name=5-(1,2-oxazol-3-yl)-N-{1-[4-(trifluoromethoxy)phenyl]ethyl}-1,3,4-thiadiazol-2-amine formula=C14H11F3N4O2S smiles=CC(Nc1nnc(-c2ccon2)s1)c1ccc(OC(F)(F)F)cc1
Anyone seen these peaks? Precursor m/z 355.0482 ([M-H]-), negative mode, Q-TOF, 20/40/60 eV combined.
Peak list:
65.999 3
68.014 100
80.013 6
84.990 3
93.009 5
355.049 29
CCS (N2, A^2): 180.1
